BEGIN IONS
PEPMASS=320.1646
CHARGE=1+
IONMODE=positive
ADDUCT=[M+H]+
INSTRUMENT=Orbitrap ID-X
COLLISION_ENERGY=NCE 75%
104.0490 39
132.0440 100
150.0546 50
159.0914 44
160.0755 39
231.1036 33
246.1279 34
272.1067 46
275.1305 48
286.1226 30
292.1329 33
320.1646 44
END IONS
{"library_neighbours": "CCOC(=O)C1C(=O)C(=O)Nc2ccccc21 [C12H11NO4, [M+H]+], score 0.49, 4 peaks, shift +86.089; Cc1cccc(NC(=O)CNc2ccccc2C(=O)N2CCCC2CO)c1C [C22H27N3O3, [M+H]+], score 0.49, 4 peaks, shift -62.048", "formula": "C21H21NO2", "rdbe": "12", "smiles": "Cc1cc(C)c(-c2c(O)c3cccc4c3n(c2=O)CCC4)c(C)c1", "name": "7-hydroxy-6-mesityl-2,3-dihydro-1H,5H-pyrido[3,2,1-ij]quinolin-5-one"}
